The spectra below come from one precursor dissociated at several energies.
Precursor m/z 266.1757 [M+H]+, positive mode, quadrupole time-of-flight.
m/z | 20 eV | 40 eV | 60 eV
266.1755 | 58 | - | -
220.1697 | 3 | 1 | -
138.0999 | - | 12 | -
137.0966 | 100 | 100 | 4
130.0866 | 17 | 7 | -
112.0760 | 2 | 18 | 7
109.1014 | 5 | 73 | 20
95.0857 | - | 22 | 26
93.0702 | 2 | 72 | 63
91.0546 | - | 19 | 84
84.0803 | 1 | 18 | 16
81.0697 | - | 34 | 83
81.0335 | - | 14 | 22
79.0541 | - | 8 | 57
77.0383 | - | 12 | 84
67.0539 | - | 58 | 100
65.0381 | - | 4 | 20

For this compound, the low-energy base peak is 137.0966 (C9H13O+) and the high-energy base peak is 67.0539 (C5H7+).
FRAGMENTS: 137.0966 C9H13O+, 130.0866 C6H12NO2+, 112.0760 C6H10NO+, 109.1014 C8H13+, 95.0857 C7H11+, 93.0702 C7H9+, 91.0546 C7H7+, 84.0803 C5H10N+
FORMULA: C15H23NO3
SMILES: C1CC(C)CCC1=CC(=O)N1CCC(C)(C(=O)O)C1
